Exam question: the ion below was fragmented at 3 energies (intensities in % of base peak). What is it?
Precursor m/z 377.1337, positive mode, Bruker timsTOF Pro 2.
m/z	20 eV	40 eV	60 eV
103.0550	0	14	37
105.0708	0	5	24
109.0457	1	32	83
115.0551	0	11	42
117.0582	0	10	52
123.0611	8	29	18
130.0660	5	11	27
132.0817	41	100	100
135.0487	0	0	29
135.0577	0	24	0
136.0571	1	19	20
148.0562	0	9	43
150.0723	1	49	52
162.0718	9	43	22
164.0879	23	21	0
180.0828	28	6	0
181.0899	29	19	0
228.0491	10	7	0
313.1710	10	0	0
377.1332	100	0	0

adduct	[M+H]+
fragments	180.0828 C10H11FNO+, 164.0879 C10H11FN+, 162.0718 C10H9FN+, 150.0723 C9H9FN+, 148.0562 C9H7FN+, 136.0571 C8H7FN+, 135.0577 C4H11N2OS+, 123.0611 C8H8F+
formula	C19H21FN2O3S
smiles	O=S(=O)(N1CCc2ccccc2C1)N1CCOC(c2ccc(F)cc2)C1
